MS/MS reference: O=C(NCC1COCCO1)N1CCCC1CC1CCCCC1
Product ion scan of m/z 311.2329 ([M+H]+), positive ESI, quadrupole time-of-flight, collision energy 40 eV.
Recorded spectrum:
70.066 | 18% = C4H8N+
81.070 | 12% = C6H9+
93.070 | 5% = C7H9+
95.086 | 44% = C7H11+
98.060 | 100% = C5H8NO+
100.076 | 12% = C5H10NO+
109.101 | 14% = C8H13+
112.076 | 15% = C6H10NO+
114.091 | 5% = C6H12NO+
126.092 | 8% = C7H12NO+
149.133 | 9% = C11H17+
166.159 | 6% = C11H20N+
176.144 | 6% = C12H18N+
177.128 | 10% = C12H17O+
194.155 | 57% = C12H20NO+
CCS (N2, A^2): 179.5
